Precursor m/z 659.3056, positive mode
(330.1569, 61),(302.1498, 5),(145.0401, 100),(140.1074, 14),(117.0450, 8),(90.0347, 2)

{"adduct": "[2M+H]+", "formula": "C16H19N5O3", "rdbe": "10", "smiles": "O=C(O)CCC1CCCCN1C(=O)c1cccc(-n2cnnn2)c1", "instrument": "Bruker timsTOF Pro 2", "collision_energy": "stepped 20/40/60 eV", "ccs": "242.7"}
